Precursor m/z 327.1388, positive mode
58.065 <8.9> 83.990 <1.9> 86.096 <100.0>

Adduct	[M+H]+
Formula	C16H18N6S
Fragments	86.096 C5H12N+; 58.065 C3H8N+
Rdbe	11
Instrument	Orbitrap ID-X
Collision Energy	NCE 60
